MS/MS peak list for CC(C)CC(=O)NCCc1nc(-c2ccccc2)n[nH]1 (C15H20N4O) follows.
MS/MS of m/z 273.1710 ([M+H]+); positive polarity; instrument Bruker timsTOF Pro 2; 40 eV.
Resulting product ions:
(104.050 61)
(119.061 49)
(160.088 155) C9H10N3+
(172.087 999) C10H10N3+
(189.114 154) C10H13N4+
Collision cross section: 166.4
